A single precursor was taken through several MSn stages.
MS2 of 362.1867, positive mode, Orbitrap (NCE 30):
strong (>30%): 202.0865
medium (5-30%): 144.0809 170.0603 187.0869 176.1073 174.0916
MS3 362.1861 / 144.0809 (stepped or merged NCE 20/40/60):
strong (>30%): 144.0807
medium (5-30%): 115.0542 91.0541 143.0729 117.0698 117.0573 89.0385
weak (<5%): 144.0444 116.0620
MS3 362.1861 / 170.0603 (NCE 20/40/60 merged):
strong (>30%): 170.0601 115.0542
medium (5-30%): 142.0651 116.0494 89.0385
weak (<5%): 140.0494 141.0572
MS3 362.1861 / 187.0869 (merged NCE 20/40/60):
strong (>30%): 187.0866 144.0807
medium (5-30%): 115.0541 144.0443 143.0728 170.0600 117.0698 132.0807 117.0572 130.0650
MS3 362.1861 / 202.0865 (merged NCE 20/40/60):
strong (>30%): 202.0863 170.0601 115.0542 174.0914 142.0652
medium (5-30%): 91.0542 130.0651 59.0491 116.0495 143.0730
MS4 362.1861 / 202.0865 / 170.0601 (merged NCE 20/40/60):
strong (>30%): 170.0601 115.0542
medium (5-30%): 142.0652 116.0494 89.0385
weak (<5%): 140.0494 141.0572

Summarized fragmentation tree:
C22H24N3O2+, minus C12H14N2O2 gives C10H10N+
C22H24N3O2+, minus C11H16N2O gives C11H8NO+
C22H24N3O2+, minus C11H13NO gives C11H11N2O+
C22H24N3O2+, minus C10H12N2 gives C12H12NO2+, minus CH4O gives C11H8NO+
ADDUCT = [M+H]+
FORMULA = C22H23N3O2
SMILES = COCCn1c(C(=O)NCCc2c[nH]c3ccccc23)cc2ccccc21
NAME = N-[2-(1H-indol-3-yl)ethyl]-1-(2-methoxyethyl)-1H-indole-2-carboxamide
